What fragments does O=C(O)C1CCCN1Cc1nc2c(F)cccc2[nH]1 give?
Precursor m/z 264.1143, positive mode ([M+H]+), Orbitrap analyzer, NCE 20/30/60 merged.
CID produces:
| m/z | rel. int. |
|---|---|
| 70.0648 | 64 |
| 100.0754 | 73 |
| 116.0704 | 12 |
| 128.0704 | 100 |
| 137.0508 | 3 |
| 149.0507 | 17 |
| 218.1089 | 28 |
| 264.1142 | 29 |
